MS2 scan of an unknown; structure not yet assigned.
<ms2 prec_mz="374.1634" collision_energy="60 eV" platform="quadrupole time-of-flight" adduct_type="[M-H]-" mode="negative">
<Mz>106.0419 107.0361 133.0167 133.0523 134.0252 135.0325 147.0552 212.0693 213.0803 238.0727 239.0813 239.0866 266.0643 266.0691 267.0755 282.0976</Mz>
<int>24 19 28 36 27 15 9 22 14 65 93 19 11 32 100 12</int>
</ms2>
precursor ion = C21H20N5O2-
fragments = 133.0523 C6H5N4-
formula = C21H21N5O2
groups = methoxy; aniline nitrogen; benzene ring; pyrimidine
smiles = COc1cc(CNc2cc(C)nc3ncnn23)ccc1OCc1ccccc1
name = N-{[4-(benzyloxy)-3-methoxyphenyl]methyl}-5-methyl-[1,2,4]triazolo[1,5-a]pyrimidin-7-amine
